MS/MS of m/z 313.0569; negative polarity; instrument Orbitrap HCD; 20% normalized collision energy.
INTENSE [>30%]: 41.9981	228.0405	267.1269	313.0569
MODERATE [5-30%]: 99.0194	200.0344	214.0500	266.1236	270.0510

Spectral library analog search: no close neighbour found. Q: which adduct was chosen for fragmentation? [M-H]-. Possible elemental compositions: C8H19N4O3PS2 (+1.8 ppm), C12H18ClF2O3P (-2.7 ppm), C14H10N4O5 (-3.0 ppm); 33 CHNOPSFCl formulas within 5 ppm. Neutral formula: C14H10N4O5. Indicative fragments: 41.9981 = cyanate. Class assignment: Organoheterocyclic compounds > Azolidines > Imidazolidines. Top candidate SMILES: O=C1CN(N=Cc2ccc(-c3ccc([N+](=O)[O-])cc3)o2)C(=O)N1. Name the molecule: dantrolene.
